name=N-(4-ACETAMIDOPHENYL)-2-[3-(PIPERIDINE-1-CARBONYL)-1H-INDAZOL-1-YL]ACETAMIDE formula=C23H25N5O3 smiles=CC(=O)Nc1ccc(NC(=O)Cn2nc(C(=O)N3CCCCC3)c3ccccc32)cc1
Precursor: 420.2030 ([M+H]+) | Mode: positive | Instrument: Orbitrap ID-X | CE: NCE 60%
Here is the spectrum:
tall, > 30 %: 121.076,131.060,133.076,149.071
medium, 5–30 %: 106.065,112.076,145.040,145.076,147.055,163.050,163.087,173.071,175.050,191.082,276.077,291.124,293.104,311.114,317.103,335.114
